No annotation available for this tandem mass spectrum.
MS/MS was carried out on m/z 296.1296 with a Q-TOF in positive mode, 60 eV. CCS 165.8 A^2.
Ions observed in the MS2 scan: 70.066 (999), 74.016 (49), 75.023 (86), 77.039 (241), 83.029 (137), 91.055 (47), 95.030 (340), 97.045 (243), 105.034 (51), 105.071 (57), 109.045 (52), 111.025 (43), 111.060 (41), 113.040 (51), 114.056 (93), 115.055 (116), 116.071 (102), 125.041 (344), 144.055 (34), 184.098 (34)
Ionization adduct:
[M+H]+
Suggest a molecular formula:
C15H18FNO4
Top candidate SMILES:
O=C(O)C1CCCN1C(=O)CCCOc1ccccc1F
